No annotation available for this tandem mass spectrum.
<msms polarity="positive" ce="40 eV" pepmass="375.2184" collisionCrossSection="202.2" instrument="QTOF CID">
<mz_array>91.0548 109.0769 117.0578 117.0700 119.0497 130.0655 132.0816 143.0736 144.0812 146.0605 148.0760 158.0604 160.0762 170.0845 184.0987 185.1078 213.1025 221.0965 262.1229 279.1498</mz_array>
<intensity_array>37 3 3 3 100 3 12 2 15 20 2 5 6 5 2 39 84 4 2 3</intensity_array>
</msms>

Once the [M+H]+ adduct is accounted for, M = 375.2184 - 1.0073 = 374.2111 Da.
Formula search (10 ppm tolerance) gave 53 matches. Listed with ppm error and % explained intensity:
C23H26N4O +1.2 ppm, 99%
C20H27FN4O2 -1.8 ppm, 97%
C21H31N2O2P -3.2 ppm, 97%
C22H31ClN2O -3.7 ppm, 97%
Result: C23H26N4O (+1.2 ppm, RDBE 13). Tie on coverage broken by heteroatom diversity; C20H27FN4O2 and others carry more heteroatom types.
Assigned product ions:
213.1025 C13H13N2O+, loss of C10H14N2
185.1078 C12H13N2+, loss of C11H14N2O
170.0845 C11H10N2+, loss of C12H17N2O
160.0762 C10H10NO+, loss of C13H17N3
146.0605 C9H8NO+, loss of C14H19N3
144.0812 C10H10N+, loss of C13H17N3O
132.0816 C9H10N+, loss of C14H17N3O
119.0497 C8H7O+, loss of C15H20N4
91.0548 C7H7+, loss of C16H20N4O; benzyl/tropylium
Bond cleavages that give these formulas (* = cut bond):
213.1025 *C(=O)c1cccc(Cn2nc(C)cc2C)c1
185.1078 *c1cccc(Cn2nc(C)cc2C)c1
144.0812 *C1CN(*)CC1c1ccccc1
119.0497 *Cc1cccc(C(*)=O)c1
Matched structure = (3S,4R)-1-{3-[(3,5-dimethyl-1H-pyrazol-1-yl)methyl]benzoyl}-4-phenylpyrrolidin-3-amine, C23H26N4O, c1cc(Cn2nc(C)cc2C)cc(C(=O)N2CC(N)C(c3ccccc3)C2)c1
